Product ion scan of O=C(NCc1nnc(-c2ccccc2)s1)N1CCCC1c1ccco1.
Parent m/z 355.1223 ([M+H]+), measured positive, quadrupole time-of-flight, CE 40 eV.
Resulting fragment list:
218.0393:9
175.0332:100
163.0332:35
121.0656:17
121.0114:54
103.0549:22
93.0705:12
CCS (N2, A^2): 184.3
